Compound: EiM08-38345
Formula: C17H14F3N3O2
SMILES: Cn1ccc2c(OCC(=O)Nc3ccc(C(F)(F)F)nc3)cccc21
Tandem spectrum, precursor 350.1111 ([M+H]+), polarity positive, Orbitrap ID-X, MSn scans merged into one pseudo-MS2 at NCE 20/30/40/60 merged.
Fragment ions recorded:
Dominant (above 30% of base peak): 117.057 [C8H7N+]; 118.065 [C8H8N+]; 132.081 [C9H10N+]; 146.060 [C9H8NO+]; 147.068 [C9H9NO+]; 160.076 [C10H10NO+]; 203.043 [C8H6F3N2O+]; 350.111 [C17H15F3N3O2+]
